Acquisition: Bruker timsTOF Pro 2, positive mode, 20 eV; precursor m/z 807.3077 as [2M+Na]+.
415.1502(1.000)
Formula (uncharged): C20H20N6O3
